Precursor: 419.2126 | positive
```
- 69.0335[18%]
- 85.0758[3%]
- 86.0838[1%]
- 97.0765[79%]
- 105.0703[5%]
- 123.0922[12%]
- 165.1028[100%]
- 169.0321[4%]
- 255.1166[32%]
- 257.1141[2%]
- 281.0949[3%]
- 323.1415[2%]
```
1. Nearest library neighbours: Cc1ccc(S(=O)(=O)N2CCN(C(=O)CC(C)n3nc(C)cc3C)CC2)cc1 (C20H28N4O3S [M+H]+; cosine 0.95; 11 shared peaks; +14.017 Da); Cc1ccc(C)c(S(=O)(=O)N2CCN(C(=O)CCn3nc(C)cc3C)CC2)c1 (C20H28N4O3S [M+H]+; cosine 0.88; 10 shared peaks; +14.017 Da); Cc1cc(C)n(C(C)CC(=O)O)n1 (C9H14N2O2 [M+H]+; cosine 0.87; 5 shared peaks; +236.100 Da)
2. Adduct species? [M+H]+
3. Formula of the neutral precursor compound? C21H30N4O3S
4. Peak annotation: 169.0321 C8H9O2S+, 165.1028 C9H13N2O+, 123.0922 C7H11N2+, 105.0703 C8H9+, 97.0765 C5H9N2+, 69.0335 C4H5O+
5. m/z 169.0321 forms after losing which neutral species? C13H22N4O
6. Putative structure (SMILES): Cc1cc(C)n(C(C)CC(=O)N2CCN(S(=O)(=O)c3ccc(C)c(C)c3)CC2)n1
7. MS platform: Bruker timsTOF Pro 2
8. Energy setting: 40 eV
9. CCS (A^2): 199.3
